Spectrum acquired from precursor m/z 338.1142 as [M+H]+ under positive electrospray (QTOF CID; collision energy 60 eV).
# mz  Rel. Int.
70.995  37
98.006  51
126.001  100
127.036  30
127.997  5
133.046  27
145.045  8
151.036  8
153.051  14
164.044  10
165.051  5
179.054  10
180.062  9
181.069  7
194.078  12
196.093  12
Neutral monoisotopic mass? 337.1060. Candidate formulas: C14H22F2NO2PS (-2.3 ppm), C16H17F2N3OS (+2.6 ppm), C13H13F2N7O2 (-8.8 ppm), C15H16F5NO2 (-9.5 ppm); 70 CHNOPSFCl formulas within 10 ppm. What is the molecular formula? C16H17F2N3OS. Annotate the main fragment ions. 196.093 C11H12F2N+, 194.078 C11H10F2N+, 180.062 C10H8F2N+, 164.044 C10H6F2+, 153.051 C9H7F2+, 127.036 C7H5F2+, 126.001 C5H4NOS+, 98.006 C4H4NS+. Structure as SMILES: C1CN(C)C(c2ccc(F)c(F)c2)C1NC(=O)c1scnc1C. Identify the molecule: N-[2-(3,4-difluorophenyl)-1-methylpyrrolidin-3-yl]-4-methyl-1,3-thiazole-5-carboxamide.
